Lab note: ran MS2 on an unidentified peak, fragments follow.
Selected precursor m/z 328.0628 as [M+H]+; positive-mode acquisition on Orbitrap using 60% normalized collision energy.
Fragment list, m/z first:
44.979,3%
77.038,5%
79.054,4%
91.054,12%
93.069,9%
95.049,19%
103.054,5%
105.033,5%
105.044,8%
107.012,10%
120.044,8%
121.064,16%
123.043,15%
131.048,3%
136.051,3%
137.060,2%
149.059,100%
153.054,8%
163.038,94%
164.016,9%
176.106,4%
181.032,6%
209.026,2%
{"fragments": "164.016 C8H6NOS+; 163.038 C9H7O3+; 149.059 C9H9O2+; 123.043 C7H7O2+; 121.064 C8H9O+; 107.012 C6H3O2+; 95.049 C6H7O+; 91.054 C7H7+", "diagnostic_ions": "77.038 = phenyl", "formula": "C17H13NO4S", "groups": "ketone, thioether, benzene ring", "smiles": "O=C(CSc1nc2ccccc2o1)c1ccc2c(c1)OCCO2"}
